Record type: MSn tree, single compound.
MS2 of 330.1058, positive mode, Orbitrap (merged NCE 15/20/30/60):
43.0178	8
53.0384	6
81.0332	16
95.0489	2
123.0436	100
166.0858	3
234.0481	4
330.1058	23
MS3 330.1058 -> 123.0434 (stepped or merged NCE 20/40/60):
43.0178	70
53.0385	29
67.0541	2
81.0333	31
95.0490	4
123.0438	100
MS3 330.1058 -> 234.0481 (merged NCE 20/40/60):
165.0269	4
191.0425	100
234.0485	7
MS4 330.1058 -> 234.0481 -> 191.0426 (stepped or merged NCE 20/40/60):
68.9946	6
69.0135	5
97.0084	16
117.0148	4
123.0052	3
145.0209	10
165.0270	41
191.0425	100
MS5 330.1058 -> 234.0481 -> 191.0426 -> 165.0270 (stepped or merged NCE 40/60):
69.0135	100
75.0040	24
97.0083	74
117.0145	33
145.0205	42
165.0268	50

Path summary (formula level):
C14H15F3N3O3+ -(C7H8F3N3O)-> C7H7O2+
C14H15F3N3O3+ -(C6H8O)-> C8H7F3N3O2+ -(CHNO)-> C7H6F3N2O+ -(C2H2)-> C5H4F3N2O+
1. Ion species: [M+H]+
2. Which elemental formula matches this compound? C14H14F3N3O3
3. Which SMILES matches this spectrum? Cc1cc(C(=O)NCCn2nc(C(F)(F)F)ccc2=O)c(C)o1
